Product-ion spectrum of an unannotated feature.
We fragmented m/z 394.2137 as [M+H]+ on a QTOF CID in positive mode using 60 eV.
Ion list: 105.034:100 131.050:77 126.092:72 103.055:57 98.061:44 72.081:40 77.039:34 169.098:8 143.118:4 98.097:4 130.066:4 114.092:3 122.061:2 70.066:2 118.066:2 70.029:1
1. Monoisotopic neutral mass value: 393.2052
2. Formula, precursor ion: C23H28N3O3+
3. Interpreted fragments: 169.098 C8H13N2O2+, 131.050 C9H7O+, 126.092 C7H12NO+, 105.034 C7H5O+, 103.055 C8H7+, 98.061 C5H8NO+, 77.039 C6H5+, 72.081 C4H10N+
4. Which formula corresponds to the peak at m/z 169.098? C8H13N2O2+
5. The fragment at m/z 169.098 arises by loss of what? C15H15NO
6. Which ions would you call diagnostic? 105.034 = benzoyl; 77.039 = phenyl
7. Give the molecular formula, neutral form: C23H27N3O3
8. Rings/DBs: 12
9. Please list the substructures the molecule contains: amide, benzene ring, pyrrolidine
10. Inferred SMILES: C1CCN(C(=O)CCNC(=O)CC(NC(=O)c2ccccc2)c2ccccc2)C1
